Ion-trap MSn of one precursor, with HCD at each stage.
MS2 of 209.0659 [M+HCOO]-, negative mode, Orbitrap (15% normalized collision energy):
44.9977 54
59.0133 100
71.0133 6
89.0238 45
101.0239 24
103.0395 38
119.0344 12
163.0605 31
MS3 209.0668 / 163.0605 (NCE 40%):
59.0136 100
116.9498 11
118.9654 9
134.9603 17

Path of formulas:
C7H13O7-, minus CH2O2 gives C6H11O5-
Formula: C6H12O5
Class: Organic oxygen compounds > Organooxygen compounds > Carbohydrates and carbohydrate conjugates
Smiles: CC1OC(O)C(O)C(O)C1O
Name: alpha-L-Rhamnose
